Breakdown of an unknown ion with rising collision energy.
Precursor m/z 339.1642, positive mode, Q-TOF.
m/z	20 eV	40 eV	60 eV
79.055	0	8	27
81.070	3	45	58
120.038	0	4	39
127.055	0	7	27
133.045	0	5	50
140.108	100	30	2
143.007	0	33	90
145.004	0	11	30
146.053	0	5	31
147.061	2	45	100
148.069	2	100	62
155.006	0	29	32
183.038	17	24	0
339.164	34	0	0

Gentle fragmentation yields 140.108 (C8H14NO+) as the main ion, while stronger fragmentation makes 147.061 (C10H8F+) the main ion.
Q: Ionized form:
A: [M+H]+
Q: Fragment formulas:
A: 183.038 C10H9ClF+, 155.006 C8H5ClF+, 148.069 C10H9F+, 147.061 C10H8F+, 146.053 C10H7F+, 143.007 C7H5ClF+, 140.108 C8H14NO+, 133.045 C9H6F+
Q: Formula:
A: C18H24ClFN2O
Q: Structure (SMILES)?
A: CC(=O)NC1CCC(NCC2(c3ccc(F)cc3Cl)CC2)CC1
